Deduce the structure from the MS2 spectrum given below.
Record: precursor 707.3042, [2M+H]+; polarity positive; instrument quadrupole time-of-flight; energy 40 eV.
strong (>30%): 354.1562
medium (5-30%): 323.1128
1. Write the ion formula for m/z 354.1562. C18H20N5O3+
2. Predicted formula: C18H19N5O3
3. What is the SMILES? CNC(=O)C1Cn2c(C)nnc2CN1C(=O)c1cc2cccc(C)c2o1
4. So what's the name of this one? N,3-dimethyl-7-(7-methyl-1-benzofuran-2-carbonyl)-5H,6H,7H,8H-[1,2,4]triazolo[4,3-a]pyrazine-6-carboxamide
